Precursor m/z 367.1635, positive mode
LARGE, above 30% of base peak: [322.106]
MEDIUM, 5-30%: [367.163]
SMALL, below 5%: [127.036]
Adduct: [M+H]+
Formula: C19H21F3N2O2
Precursor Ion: C19H22F3N2O2+
Fragments: 322.106 C17H15F3NO2+; 127.036 C7H5F2+
Rdbe: 9
Groups: amide, methoxy, tertiary amine, benzene ring, aryl fluoride
Smiles: COc1ccc(F)cc1C(=O)N(CCN(C)C)Cc1ccc(F)cc1F
Name: N-[(2,4-difluorophenyl)methyl]-N-[2-(dimethylamino)ethyl]-5-fluoro-2-methoxybenzamide
Instrument: Bruker timsTOF Pro 2
Collision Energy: 20 eV
Ccs: 181.0
